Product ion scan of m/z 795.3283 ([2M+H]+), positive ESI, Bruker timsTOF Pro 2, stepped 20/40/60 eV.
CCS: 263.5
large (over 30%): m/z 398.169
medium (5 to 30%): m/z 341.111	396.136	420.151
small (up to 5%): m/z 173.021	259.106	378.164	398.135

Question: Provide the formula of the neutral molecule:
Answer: C19H22F3N3O3
Question: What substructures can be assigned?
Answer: amide; lactam; benzene ring; piperazine; trifluoromethyl
Question: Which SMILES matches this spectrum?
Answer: CCN1CC(C(=O)N2CCN(C(=O)c3cccc(C(F)(F)F)c3)CC2)CC1=O
